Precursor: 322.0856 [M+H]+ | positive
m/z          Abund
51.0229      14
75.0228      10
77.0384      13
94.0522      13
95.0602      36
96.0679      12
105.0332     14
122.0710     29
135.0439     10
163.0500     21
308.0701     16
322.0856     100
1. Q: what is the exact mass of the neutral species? 321.0783
2. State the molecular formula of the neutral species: C14H15N3O4S
3. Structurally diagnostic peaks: 105.0332 = benzoyl; 77.0384 = phenyl
4. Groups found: ester; methoxy; sulfonamide; benzene ring; pyrazole
5. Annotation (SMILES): COC(=O)c1ccc(S(=O)(=O)N2CCn3nccc3C2)cc1
6. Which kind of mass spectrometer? Orbitrap ID-X, MSn scans merged into one pseudo-MS2
7. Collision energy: merged NCE 20/40/45/60
